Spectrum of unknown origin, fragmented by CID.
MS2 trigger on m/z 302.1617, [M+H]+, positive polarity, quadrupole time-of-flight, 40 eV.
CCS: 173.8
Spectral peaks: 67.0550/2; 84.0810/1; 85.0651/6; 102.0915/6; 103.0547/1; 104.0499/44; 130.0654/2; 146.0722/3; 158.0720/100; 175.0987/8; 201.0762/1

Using [M+H]+, the arithmetic 302.1617 - 1.0073 gives 301.1544 Da for M.
Neutral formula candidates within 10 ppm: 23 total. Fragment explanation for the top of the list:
C15H19N5O2 +1.8 ppm, 100%
C12H20FN5O3 -2.0 ppm, 98%
C10H20ClN9 +4.7 ppm, 41%
C13H18F3N5 +9.9 ppm, 43%
Result: C15H19N5O2 (+1.8 ppm, RDBE 9). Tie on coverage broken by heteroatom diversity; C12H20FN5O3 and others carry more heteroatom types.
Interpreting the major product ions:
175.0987 C9H11N4+, loss of C6H9NO2
158.0720 C9H8N3+, loss of C6H12N2O2
102.0915 C5H12NO+, loss of C10H8N4O
85.0651 C5H9O+, loss of C10H11N5O
Proposed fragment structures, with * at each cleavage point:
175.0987 *NCc1nc(-c2ccccc2)n[nH]1
158.0720 *Cc1nc(-c2ccccc2)n[nH]1
102.0915 *NCC1CCCO1
85.0651 *CC1CCCO1
Conclusion: 3-[(oxolan-2-yl)methyl]-1-[(3-phenyl-1H-1,2,4-triazol-5-yl)methyl]urea, C15H19N5O2, O=C(NCc1nc(-c2ccccc2)n[nH]1)NCC1CCCO1.
